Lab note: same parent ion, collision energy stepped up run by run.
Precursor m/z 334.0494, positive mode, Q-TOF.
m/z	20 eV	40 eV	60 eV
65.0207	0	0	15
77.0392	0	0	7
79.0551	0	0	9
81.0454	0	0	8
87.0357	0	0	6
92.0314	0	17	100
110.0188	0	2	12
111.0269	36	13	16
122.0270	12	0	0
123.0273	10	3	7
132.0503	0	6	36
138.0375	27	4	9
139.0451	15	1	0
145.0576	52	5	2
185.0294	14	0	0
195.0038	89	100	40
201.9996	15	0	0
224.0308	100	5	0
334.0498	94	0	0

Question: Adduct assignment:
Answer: [M+H]+
Question: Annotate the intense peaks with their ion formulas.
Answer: 224.0308 C9H10N3S2+, 201.9996 C7H8NO2S2+, 195.0038 C5H5F2N2O2S+, 139.0451 C7H9NS+, 138.0375 C7H8NS+, 122.0270 C3H8NO2S+, 65.0207 C2H3F2+
Question: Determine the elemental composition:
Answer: C12H13F2N3O2S2
Question: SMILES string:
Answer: C1c2ccsc2CCN1S(=O)(=O)c1cnn(CC(F)F)c1
Question: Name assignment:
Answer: 1-(2,2-difluoroethyl)-4-{4H,5H,6H,7H-thieno[3,2-c]pyridine-5-sulfonyl}-1H-pyrazole
